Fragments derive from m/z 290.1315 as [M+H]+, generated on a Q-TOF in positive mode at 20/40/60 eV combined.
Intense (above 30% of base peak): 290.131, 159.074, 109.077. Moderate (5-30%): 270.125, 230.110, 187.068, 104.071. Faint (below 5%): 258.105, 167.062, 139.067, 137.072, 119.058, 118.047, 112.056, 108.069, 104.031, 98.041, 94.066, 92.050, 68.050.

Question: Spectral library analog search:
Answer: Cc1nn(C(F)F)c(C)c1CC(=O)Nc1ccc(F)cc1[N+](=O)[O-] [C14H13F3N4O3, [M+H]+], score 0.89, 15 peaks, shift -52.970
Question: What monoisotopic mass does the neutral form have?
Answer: 289.1238
Question: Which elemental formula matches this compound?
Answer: C12H17F2N3O3
Question: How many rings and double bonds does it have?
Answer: 5
Question: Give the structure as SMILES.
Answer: COC(=O)C(C)NC(=O)Cc1c(C)nn(C(F)F)c1C
